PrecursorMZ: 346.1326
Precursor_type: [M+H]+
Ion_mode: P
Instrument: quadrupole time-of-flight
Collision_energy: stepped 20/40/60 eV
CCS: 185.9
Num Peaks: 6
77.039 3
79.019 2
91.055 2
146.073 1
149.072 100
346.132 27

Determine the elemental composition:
C18H20ClN3O2
List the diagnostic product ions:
77.039 = phenyl
Annotation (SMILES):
COc1cc2c(cc1Cl)CN(C(=O)c1cc3n(n1)CCCC3)CC2
What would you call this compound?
7-chloro-6-methoxy-2-{4H,5H,6H,7H-pyrazolo[1,5-a]pyridine-2-carbonyl}-1,2,3,4-tetrahydroisoquinoline
